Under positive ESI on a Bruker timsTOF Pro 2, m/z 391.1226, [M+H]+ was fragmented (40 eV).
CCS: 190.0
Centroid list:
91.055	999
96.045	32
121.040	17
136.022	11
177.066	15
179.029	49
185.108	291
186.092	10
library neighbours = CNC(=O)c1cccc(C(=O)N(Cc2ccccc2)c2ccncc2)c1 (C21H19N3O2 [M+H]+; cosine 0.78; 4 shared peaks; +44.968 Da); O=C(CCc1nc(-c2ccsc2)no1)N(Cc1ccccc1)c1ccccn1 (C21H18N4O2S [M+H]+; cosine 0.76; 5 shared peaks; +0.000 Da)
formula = C21H18N4O2S
precursor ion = C21H19N4O2S+
fragments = 185.108 C12H13N2+, 179.029 C8H7N2OS+, 91.055 C7H7+
diagnostic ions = 91.055 = benzyl/tropylium
smiles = N(Cc1ccccc1)(C(=O)CCc1nc(-c2ccsc2)no1)c1ccncc1
